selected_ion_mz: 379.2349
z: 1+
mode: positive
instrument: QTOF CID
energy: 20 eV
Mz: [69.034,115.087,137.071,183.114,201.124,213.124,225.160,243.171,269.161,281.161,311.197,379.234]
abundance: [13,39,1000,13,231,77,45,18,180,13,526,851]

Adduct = [M+H]+
Formula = C19H30N4O4
Smiles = C12(CCOCC1)CCN(C(=O)CC(C)n1cccn1)CCN2C(=O)COC
